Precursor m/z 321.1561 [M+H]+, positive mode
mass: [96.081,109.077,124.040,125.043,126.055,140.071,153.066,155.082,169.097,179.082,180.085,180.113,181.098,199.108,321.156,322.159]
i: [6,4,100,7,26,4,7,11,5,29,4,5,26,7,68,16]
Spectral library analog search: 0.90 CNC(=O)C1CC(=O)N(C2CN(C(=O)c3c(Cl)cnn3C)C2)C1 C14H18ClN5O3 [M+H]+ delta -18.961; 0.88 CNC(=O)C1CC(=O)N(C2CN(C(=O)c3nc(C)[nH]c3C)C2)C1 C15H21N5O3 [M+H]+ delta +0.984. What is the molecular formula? C15H20N4O4. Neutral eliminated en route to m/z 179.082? C6H10N2O2. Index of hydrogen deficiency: 8. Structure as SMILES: N1(C2CN(C(=O)c3ncoc3CC)C2)CC(C(=O)NC)CC1=O. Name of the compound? 1-[1-(5-ethyl-1,3-oxazole-4-carbonyl)azetidin-3-yl]-N-methyl-5-oxopyrrolidine-3-carboxamide. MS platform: Bruker timsTOF Pro 2. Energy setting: stepped 20/40/60 eV. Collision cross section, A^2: 168.4.
